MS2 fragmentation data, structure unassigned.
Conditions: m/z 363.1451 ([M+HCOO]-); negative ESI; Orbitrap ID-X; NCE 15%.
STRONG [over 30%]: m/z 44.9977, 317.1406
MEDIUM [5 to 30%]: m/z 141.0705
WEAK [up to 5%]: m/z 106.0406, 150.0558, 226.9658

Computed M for [M+HCOO]-: 363.1451 - 44.9982 = 318.1469
Formula: C19H18N4O, -3.7 ppm, RDBE 13 (one of 21 candidates at 5 ppm).
The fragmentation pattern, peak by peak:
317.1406 C19H17N4O-, loss of formic acid from the adduct (CH2O2)
141.0705 C11H9-, loss of C9H10N4O3
Observed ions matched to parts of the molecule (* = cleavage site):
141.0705 *Cc1cccc2ccccc12
It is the C19H18N4O compound drawn as O=C(Cc1cccc2ccccc12)NCCn1ccn2nccc12.
